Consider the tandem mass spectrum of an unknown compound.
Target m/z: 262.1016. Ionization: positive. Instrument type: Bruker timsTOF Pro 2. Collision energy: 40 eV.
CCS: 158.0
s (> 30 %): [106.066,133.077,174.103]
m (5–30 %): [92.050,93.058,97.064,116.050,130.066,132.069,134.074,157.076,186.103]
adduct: [M+H]+
neutral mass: 261.0936
precursor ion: C13H16N3OS+
formula: C13H15N3OS
groups: amide; thioether; benzene ring; pyrazole
smiles: CSCC(=O)Nc1cc(C)nn1-c1ccccc1
